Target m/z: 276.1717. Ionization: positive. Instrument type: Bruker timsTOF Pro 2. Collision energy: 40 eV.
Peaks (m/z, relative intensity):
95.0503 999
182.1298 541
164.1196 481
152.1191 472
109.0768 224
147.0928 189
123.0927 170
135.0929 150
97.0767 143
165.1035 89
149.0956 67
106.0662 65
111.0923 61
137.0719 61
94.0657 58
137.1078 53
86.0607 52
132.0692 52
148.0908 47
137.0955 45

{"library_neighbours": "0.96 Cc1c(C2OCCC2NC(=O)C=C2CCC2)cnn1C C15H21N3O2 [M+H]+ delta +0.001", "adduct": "[M+H]+", "formula": "C15H21N3O2", "smiles": "Cc1nn(C)cc1C1OCCC1NC(=O)C=C1CCC1"}
